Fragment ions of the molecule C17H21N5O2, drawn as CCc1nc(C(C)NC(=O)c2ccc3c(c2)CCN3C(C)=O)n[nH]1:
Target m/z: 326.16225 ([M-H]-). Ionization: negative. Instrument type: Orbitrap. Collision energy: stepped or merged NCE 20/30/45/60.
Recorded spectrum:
1) 41.99806 : 53
2) 96.05630 : 4
3) 107.04835 : 15
4) 122.07198 : 100
5) 140.08263 : 3
6) 203.08248 : 82
7) 284.15168 : 5
8) 326.16202 : 75
